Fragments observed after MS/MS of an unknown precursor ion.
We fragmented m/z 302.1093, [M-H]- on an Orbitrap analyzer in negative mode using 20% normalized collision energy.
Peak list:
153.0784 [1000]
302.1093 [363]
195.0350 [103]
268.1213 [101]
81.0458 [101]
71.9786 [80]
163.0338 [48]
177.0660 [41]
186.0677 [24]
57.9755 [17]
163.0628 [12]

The [M-H]- assignment implies a neutral mass of 302.1093 + 1.0073 = 303.1166 Da.
We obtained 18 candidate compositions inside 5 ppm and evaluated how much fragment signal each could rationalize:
C11H18FN5O2S +0.2 ppm, 92%
C12H22N3O2PS -1.5 ppm, 16%
C8H16F3N5O4 +3.8 ppm, 16%
C14H17N5OS +3.9 ppm, 100%
C10H17N5O6 -4.3 ppm, 76%
The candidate C14H17N5OS wins on explained fragment intensity; error +3.9 ppm, RDBE 9.
Fragment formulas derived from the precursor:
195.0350 C7H7N4OS-, loss of C7H9N
163.0338 C8H7N2S-, loss of C6H9N3O
153.0784 C6H9N4O-, loss of C8H7NS
81.0458 C4H5N2-, loss of C10H11N3OS
71.9786 CN2S-, loss of C13H16N3O
Give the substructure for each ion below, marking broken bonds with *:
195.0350 *C(=S)NNC(=O)Cn1ccc(C)n1
163.0338 *NC(=S)NCc1ccccc1
153.0784 *NNC(=O)Cn1ccc(C)n1
81.0458 *n1ccc(C)n1
These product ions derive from Cc1ccn(CC(=O)NNC(=S)NCc2ccccc2)n1, molecular formula C14H17N5OS.
